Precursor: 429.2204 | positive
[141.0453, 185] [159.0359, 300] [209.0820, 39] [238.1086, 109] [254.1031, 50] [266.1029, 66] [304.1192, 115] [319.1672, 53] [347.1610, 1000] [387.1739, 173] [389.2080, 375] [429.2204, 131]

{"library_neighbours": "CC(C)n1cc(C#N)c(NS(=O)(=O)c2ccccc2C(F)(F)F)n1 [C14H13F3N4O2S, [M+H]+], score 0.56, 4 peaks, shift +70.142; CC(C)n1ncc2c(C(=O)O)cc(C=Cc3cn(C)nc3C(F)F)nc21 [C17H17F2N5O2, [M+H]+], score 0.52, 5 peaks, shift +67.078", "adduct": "[M+H]+", "formula": "C22H26F2N6O", "fragments": "389.2080 C22H25N6O+, 387.1739 C19H21F2N6O+, 347.1610 C19H19N6O+, 141.0453 C6H6FN2O+", "neutral_losses": "C3H6 (propene) to 387.1739", "smiles": "C1C2CN(c3nc4ccccc4n3C(C)C)CC2CN1C(=O)c1cn(C)nc1C(F)F", "instrument": "Orbitrap ID-X", "collision_energy": "NCE 45%"}
